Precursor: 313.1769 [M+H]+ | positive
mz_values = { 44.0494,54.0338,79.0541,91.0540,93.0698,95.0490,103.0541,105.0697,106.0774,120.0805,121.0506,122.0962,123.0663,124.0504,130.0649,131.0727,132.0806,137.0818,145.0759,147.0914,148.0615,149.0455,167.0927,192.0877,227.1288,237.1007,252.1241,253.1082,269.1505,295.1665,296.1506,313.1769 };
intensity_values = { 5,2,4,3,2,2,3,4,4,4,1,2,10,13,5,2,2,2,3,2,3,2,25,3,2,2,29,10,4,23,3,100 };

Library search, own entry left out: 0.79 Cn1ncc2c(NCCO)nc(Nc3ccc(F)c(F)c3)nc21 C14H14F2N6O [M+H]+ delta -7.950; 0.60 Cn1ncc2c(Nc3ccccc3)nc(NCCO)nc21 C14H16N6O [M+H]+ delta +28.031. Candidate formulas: C16H20N6O (-0.8 ppm), C13H29FN2OS2 (-2.9 ppm), C13H26F2N2O2S (+4.2 ppm); 15 CHNOPSFCl formulas within 5 ppm. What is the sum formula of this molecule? C16H20N6O. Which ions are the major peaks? 295.1665 C16H19N6+, 269.1505 C14H17N6+, 252.1241 C14H14N5+, 120.0805 C8H10N+, 106.0774 C8H10+, 105.0697 C8H9+, 91.0540 C7H7+, 44.0494 C2H6N+. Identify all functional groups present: alcohol, aniline nitrogen, benzene ring, pyrazole, pyrimidine. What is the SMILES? c1(Nc2nc(NCCO)c3cnn(C)c3n2)cc(C)cc(C)c1. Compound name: 2-((6-((3,5-dimethylphenyl)amino)-1-methyl-1H-pyrazolo[3,4-d]pyrimidin-4-yl)amino)ethanol. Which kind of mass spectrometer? Orbitrap ID-X, MSn scans merged into one pseudo-MS2. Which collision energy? merged NCE 20/40/45/60.
